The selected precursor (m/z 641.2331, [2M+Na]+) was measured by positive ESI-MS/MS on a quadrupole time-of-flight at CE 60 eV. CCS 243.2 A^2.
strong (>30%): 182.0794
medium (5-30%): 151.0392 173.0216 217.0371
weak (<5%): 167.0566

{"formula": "C15H19NO6", "smiles": "COc1ccc(C(=O)OC(C)C(=O)N2CCOCC2)c(O)c1"}
